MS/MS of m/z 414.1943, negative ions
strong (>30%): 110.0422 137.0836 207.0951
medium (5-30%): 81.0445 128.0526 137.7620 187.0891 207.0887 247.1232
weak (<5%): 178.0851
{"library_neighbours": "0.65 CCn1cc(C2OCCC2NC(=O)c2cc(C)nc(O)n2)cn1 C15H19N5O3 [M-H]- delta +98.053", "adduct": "[M+HCOO]-", "candidate_formulas": "C16H29F2NO6 (-0.5 ppm), C20H24FN5O (-1.1 ppm), C23H23N5 (+2.0 ppm), C17H36ClNOS2 (+9.2 ppm); 42 CHNOPSFCl formulas within 10 ppm", "formula": "C20H24FN5O", "fragments": "207.0951 C11H12FN2O-; 137.0836 C6H9N4-; 110.0422 C6H5FN-", "groups": "amide; aniline nitrogen; benzene ring; pyrrolidine; aryl fluoride", "smiles": "O=C(NCc1nnc(C2CC2)n1C1CC1)C1CCN(c2ccccc2F)C1", "instrument": "Bruker timsTOF Pro 2", "collision_energy": "60 eV", "ccs": "211.8"}
